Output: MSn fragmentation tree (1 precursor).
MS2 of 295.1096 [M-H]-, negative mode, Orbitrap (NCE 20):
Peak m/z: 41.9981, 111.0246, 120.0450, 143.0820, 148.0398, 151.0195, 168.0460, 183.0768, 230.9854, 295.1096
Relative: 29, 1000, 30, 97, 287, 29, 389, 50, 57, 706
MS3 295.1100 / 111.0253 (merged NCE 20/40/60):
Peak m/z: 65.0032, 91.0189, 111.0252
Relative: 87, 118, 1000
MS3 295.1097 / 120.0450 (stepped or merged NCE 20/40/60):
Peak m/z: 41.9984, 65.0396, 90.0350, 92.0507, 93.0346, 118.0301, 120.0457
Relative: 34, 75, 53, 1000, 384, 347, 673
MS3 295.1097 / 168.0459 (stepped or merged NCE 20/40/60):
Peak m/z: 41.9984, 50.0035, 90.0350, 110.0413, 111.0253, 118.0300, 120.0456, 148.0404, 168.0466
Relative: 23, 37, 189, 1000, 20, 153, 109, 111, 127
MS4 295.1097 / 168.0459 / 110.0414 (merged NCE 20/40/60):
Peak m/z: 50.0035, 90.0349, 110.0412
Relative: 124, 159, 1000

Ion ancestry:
C14H16FN2O4-, minus C8H12N2O3 gives C6H4FO-
C14H16FN2O4-, minus C7H10FNO3 gives C7H6NO-
Formula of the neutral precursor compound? C14H17FN2O4
Top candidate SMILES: NC(=O)C1(O)CCN(C(=O)COc2ccccc2F)CC1
